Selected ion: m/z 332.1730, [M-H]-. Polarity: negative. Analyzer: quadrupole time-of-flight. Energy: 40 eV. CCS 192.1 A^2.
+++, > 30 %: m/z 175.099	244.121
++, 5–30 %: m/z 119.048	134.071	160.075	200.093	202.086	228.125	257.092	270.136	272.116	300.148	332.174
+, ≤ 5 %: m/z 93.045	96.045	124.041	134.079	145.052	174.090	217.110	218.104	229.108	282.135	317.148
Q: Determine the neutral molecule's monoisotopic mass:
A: 333.1801
Q: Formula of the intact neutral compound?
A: C16H23N5O3
Q: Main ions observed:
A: 244.121 C12H14N5O-; 175.099 C9H11N4-; 134.071 C7H8N3-
Q: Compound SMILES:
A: COC1CCOCC1NC(=O)c1cc(-c2c(C)nn(C)c2C)n[nH]1
